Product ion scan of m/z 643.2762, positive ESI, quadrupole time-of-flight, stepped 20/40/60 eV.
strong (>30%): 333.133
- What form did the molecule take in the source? [2M+Na]+
- What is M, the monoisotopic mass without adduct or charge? 310.1430
- Best-fit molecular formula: C17H18N4O2
- Top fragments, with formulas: 333.133 C17H18N4NaO2+
